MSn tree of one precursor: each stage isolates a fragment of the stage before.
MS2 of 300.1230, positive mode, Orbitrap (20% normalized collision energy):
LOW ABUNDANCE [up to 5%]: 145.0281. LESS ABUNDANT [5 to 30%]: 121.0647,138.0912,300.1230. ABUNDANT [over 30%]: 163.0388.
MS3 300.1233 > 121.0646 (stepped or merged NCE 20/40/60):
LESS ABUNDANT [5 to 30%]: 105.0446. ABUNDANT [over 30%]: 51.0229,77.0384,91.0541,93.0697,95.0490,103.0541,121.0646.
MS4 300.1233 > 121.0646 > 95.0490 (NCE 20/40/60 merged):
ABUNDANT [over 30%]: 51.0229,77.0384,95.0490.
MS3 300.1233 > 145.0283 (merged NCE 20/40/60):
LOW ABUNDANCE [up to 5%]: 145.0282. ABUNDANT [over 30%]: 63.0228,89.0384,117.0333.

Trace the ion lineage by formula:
C17H18NO4+ -(C9H9NO3)-> C8H9O+ -(C2H2)-> C6H7O+
C17H18NO4+ -(C8H13NO2)-> C9H5O2+
adduct: [M+H]+
formula: C17H17NO4
smiles: O=C(C=Cc1ccc(O)c(O)c1)NCCc1ccc(O)cc1
name: n-trans-caffeoyltyramine
reported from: Lycium chinense, Limoniastrum guyonianum and others
